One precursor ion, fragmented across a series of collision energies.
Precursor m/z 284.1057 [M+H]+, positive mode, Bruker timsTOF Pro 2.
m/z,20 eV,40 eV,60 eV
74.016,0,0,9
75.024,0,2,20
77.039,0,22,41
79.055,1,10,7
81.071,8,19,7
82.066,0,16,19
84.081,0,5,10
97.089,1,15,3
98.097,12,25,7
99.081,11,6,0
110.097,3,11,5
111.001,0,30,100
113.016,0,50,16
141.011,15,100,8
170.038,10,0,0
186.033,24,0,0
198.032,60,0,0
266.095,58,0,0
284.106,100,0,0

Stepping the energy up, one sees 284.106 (C14H19ClNO3+) lose its lead to 111.001 (C6H4Cl+).
Neutral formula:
C14H18ClNO3
Any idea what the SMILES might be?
CC1(CO)CCCN1C(=O)COc1ccccc1Cl
